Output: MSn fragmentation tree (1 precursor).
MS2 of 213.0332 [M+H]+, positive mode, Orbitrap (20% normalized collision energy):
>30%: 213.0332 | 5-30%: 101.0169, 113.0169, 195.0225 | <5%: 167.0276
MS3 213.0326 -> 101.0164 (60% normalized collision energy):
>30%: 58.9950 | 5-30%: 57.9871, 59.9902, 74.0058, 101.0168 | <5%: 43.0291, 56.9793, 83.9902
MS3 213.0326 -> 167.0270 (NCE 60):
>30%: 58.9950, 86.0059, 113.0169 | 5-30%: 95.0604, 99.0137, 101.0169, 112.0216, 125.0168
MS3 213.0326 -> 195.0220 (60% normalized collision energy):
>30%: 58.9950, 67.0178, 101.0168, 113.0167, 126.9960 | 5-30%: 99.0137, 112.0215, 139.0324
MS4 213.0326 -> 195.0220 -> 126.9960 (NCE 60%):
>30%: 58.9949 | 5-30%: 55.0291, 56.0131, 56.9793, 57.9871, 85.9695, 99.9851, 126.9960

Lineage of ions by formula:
C8H9N2O3S+ -(C5H4O3)-> C3H5N2S+
C8H9N2O3S+ -(CH2O2)-> C7H7N2OS+
C8H9N2O3S+ -(H2O)-> C8H7N2O2S+ -(C4H4O)-> C4H3N2OS+
Elemental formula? C8H8N2O3S
Any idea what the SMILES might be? O=C(O)C1CC(=O)N(c2nccs2)C1
What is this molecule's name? 5-oxo-1-(1,3-thiazol-2-yl)pyrrolidine-3-carboxylic Acid
